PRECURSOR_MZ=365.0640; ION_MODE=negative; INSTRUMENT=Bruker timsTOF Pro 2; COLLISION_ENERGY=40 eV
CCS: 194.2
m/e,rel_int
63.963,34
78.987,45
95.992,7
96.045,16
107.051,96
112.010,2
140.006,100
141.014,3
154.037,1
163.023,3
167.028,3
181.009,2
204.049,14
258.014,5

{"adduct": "[M-H]-", "formula": "C16H18N2O4S2", "smiles": "Cc1ccc(OCc2nc(C(=O)NC3CCS(=O)(=O)C3)cs2)cc1"}
